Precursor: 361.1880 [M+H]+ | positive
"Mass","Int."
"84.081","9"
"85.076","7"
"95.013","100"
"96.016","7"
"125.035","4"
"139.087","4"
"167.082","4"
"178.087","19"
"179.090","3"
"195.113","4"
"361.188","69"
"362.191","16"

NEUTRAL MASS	360.1798
FORMULA	C18H24N4O4
PRECURSOR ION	C18H25N4O4+
RDBE	9
SMILES	CCCc1noc(CCC(=O)NC2CCN(C(=O)c3ccoc3)CC2)n1
NAME	N-[1-(furan-3-carbonyl)piperidin-4-yl]-3-(3-propyl-1,2,4-oxadiazol-5-yl)propanamide
INSTRUMENT	Bruker timsTOF Pro 2
COLLISION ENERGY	20/40/60 eV combined
CCS	179.4
